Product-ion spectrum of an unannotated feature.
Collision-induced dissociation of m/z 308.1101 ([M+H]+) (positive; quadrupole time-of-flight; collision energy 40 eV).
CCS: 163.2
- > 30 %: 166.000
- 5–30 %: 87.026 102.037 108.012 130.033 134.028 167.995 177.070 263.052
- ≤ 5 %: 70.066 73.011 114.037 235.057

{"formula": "C11H21N3O3S2", "smiles": "CN(C)S(=O)(=O)N1CCCC1C(=O)N1CCSCC1"}
